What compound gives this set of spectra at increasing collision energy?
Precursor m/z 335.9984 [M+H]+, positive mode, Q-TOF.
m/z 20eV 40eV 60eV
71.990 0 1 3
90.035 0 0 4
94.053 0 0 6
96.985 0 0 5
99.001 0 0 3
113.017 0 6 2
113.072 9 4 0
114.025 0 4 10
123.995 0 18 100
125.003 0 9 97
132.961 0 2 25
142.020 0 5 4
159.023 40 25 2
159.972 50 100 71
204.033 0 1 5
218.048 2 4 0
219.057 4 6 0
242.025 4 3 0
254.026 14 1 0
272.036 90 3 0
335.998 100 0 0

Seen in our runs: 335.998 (C11H12Cl2N3O3S+) tops the low-energy scan, 123.995 (C6H3ClN+) tops the high-energy scan.
{"fragments": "159.972 C6H4Cl2N+, 159.023 C5H7N2O2S+, 123.995 C6H3ClN+", "formula": "C11H11Cl2N3O3S", "smiles": "Cn1c(CO)cnc1S(=O)(=O)Cc1ncc(Cl)cc1Cl"}
